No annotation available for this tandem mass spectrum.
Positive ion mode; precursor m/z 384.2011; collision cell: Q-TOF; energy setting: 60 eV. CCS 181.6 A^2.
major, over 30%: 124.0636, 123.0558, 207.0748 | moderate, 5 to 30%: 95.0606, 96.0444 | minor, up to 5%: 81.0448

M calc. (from [M+H]+): 384.2011 - 1.0073 = 383.1938 Da
Elemental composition C18H24F3N5O (+1.4 ppm, RDBE 8), picked from 52 formulas within 10 ppm.
Proposed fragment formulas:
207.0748 C8H10F3N2O+, loss of C10H15N3
123.0558 C6H7N2O+, loss of C12H18F3N3
96.0444 C5H6NO+, loss of C13H19F3N4
95.0606 C5H7N2+, loss of C13H18F3N3O
81.0448 C4H5N2+, loss of C14H20F3N3O
Assign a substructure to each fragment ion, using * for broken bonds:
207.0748 *Cc1c(C)nn(C)c1OCC(F)(F)F
95.0606 *Nc1ccccn1
Conclusion: N-[(1-{[1,3-dimethyl-5-(2,2,2-trifluoroethoxy)-1H-pyrazol-4-yl]methyl}pyrrolidin-3-yl)methyl]pyridin-2-amine, C18H24F3N5O, Cc1nn(C)c(OCC(F)(F)F)c1CN1CCC(CNc2ccccn2)C1.
